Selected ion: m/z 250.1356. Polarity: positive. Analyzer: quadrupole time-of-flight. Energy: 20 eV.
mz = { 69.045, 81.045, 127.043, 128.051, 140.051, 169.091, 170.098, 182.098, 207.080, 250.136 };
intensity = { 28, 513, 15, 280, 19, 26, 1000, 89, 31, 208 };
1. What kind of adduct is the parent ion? [M+H]+
2. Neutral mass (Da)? 249.1277
3. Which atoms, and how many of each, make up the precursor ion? C13H17FN3O+
4. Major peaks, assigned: 207.080 C10H10FN3O+, 182.098 C10H13FNO+, 170.098 C9H13FNO+, 128.051 C6H7FNO+, 81.045 C4H5N2+
5. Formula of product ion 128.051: C6H7FNO+
6. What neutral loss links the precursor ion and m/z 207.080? C3H7
7. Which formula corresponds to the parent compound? C13H16FN3O
8. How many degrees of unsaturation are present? 7
9. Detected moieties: aniline nitrogen; benzene ring; imidazole; aryl fluoride
10. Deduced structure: CCCOc1cc(F)ccc1NCc1ncc[nH]1
